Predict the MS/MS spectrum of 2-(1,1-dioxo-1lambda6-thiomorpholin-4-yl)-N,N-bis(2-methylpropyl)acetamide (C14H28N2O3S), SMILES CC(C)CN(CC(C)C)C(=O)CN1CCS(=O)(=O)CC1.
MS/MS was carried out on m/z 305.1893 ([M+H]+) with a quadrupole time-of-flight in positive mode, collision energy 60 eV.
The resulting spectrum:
82.066 15
83.073 8
104.017 6
120.012 10
148.043 100
Ion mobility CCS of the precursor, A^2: 177.4
